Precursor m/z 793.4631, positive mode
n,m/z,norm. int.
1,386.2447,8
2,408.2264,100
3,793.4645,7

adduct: [2M+Na]+
formula: C22H31N3O3
precursor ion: C44H62N6NaO6+
fragments: 408.2264 C22H31N3NaO3+
instrument: Bruker timsTOF Pro 2
collision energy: 20/40/60 eV combined
ccs: 280.6
